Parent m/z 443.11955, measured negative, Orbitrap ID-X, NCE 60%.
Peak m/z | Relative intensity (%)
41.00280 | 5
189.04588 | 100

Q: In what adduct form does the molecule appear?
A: [M-H]-
Q: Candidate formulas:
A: C21H21FN4O4S (+0.2 ppm), C14H21N8O7P (-0.6 ppm), C16H27ClF5O4P (+2.8 ppm); 140 CHNOPSFCl formulas within 5 ppm
Q: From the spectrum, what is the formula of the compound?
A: C21H21FN4O4S
Q: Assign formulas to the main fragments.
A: 41.00280 C2HO-
Q: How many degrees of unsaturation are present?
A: 13
Q: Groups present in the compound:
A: amide; sulfonamide; benzene ring; aryl fluoride
Q: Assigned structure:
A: CN(C)S(=O)(=O)c1ccc(C(=O)NCCOc2ccc(-c3ccc(F)cc3)nn2)cc1
